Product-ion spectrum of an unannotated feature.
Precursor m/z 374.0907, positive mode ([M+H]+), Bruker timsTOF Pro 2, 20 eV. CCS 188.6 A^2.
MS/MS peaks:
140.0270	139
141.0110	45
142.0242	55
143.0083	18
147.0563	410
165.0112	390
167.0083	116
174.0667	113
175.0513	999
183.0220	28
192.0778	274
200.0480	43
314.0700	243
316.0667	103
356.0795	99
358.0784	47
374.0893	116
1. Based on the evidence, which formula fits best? C18H16ClN3O4
2. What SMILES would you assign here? O=C(O)CC(NC(=O)Cn1c(=O)[nH]c2ccccc21)c1cccc(Cl)c1
